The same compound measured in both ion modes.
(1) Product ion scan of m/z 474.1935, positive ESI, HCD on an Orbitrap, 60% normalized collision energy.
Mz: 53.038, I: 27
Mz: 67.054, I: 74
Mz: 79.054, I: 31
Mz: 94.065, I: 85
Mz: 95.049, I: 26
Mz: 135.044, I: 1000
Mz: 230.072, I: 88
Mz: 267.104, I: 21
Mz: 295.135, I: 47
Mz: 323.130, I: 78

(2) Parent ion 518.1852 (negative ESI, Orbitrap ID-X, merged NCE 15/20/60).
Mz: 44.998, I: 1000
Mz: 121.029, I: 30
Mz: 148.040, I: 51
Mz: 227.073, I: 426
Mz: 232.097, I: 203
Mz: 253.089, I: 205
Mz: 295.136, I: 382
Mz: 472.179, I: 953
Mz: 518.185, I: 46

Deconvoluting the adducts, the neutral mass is 473.1862 from 474.1935 as [M+H]+, 473.1870 from 518.1852 as [M+HCOO]-.
Formula: C26H24FN5O3
Fragments: from the [M+H]+ precursor, 323.130 C18H16FN4O+; 295.135 C17H16FN4+; 135.044 C8H7O2+; 94.065 C6H8N+; 67.054 C5H7+
Name: N-[(2H-1,3-BENZODIOXOL-5-YL)METHYL]-1-[2-(4-FLUOROPHENYL)PYRAZOLO[1,5-A]PYRAZIN-4-YL]PIPERIDINE-3-CARBOXAMIDE
Smiles: O=C(NCc1ccc2c(c1)OCO2)C1CCCN(c2nccn3nc(-c4ccc(F)cc4)cc23)C1
